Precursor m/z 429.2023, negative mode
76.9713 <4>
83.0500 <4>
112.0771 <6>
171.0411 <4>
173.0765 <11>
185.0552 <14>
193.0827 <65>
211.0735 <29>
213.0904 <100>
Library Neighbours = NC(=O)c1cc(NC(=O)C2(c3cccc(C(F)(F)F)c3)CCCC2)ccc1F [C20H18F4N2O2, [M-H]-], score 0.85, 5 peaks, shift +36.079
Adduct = [M+HCOO]-
Formula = C20H27F3N2O2
Name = 3-(hydroxymethyl)-N-({1-[3-(trifluoromethyl)phenyl]cyclopentyl}methyl)piperidine-1-carboxamide
Smiles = c1ccc(C(F)(F)F)cc1C1(CNC(=O)N2CCCC(CO)C2)CCCC1
Instrument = Bruker timsTOF Pro 2
Collision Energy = 60 eV
Ccs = 197.4
